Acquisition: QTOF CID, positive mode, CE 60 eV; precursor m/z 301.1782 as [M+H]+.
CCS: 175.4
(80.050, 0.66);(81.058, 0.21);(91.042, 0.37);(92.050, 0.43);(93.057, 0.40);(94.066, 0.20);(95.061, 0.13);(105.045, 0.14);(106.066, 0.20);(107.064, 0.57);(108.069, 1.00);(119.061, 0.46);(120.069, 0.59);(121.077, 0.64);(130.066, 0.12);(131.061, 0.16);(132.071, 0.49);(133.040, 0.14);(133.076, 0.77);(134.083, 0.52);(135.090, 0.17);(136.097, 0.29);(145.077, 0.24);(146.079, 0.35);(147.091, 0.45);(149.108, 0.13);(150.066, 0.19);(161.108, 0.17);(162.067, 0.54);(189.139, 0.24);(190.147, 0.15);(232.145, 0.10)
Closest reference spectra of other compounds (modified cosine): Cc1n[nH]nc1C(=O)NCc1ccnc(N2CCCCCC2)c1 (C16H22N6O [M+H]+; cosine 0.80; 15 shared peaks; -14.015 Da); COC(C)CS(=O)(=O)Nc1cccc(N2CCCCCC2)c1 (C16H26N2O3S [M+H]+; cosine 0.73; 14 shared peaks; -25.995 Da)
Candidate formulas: C15H20N6O (+3.5 ppm), C15H28N2S2 (+5.1 ppm), C14H24N2O5 (+8.0 ppm); 21 CHNOPSFCl formulas within 10 ppm
Suggest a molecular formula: C15H20N6O
Write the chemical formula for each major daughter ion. 133.076 C8H9N2+; 108.069 C6H8N2+; 80.050 C5H6N+
Which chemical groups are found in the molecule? amide; pyridine
Compound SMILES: O=C(NCc1ccnc(N2CCCCCC2)c1)c1c[nH]nn1
